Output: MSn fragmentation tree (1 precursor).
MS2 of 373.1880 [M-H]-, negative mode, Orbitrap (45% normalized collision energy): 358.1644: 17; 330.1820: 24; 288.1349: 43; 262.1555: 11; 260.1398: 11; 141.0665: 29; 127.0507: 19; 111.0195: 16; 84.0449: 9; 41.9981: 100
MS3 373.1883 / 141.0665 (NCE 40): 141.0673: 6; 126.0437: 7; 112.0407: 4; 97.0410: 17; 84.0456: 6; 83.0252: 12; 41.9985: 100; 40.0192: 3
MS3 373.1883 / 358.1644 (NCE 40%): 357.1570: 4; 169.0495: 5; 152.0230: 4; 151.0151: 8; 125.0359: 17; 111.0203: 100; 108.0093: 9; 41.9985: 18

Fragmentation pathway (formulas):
C19H25N4O4-, minus C13H16N2O2 gives C6H9N2O2-
C19H25N4O4-, minus CH3 gives C18H22N4O4-
1. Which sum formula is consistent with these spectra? C19H26N4O4
2. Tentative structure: COc1ccccc1N1CCC(NC(=O)CN2C(=O)NC(C)(C)C2=O)CC1
